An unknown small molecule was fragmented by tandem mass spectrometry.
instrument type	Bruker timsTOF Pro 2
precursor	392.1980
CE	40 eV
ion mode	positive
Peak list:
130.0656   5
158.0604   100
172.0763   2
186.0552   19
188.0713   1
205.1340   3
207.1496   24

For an [M+H]+ ion, the uncharged species has mass 392.1980 - 1.0073 = 391.1907 Da.
78 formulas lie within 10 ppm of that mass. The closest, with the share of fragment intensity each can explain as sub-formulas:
C20H26FN3O4 0.0 ppm, 100%
C16H25N9OS +1.1 ppm, 88%
C21H30NO4P -1.3 ppm, 83%
C23H25N3O3 +2.9 ppm, 100%
Rather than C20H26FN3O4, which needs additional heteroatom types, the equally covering C23H25N3O3 is selected (+2.9 ppm, RDBE 13).
Working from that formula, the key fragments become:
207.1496 C12H19N2O+, loss of C11H7NO2
186.0552 C11H8NO2+, loss of C12H18N2O
158.0604 C10H8NO+, loss of C13H18N2O2
130.0656 C9H8N+, loss of C14H18N2O3
Name: N-{2-[4-(hydroxymethyl)piperidin-1-yl]phenyl}-2-(2-oxo-1,2-dihydroquinolin-3-yl)acetamide; Formula: C23H25N3O3; SMILES: O=C(Cc1cc2ccccc2[nH]c1=O)Nc1ccccc1N1CCC(CO)CC1
